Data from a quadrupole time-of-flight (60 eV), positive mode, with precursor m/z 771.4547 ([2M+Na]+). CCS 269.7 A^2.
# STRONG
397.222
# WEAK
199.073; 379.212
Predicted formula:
C20H30N4O3
Molecular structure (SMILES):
Cc1cc(C)c2c(OCC(=O)NCC(C)(O)C3CCCCC3)nn(C)c2n1
What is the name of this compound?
N-(2-cyclohexyl-2-hydroxypropyl)-2-({1,4,6-trimethyl-1H-pyrazolo[3,4-b]pyridin-3-yl}oxy)acetamide
